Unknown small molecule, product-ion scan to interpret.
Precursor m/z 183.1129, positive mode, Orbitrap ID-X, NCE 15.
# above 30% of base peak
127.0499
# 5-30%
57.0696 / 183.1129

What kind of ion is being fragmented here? [M+H]+. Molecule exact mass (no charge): 182.1055. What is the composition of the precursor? C9H15N2O2+. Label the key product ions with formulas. 127.0499 C5H7N2O2+, 57.0696 C4H9+. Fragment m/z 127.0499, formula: C5H7N2O2+. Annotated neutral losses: C4H8 (butene) to 127.0499. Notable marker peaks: 57.0696 = butyl cation. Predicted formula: C9H14N2O2. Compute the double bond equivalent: 4. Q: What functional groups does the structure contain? carboxylic acid, pyrazole. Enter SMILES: Cc1nn(C(C)(C)C)cc1C(=O)O.
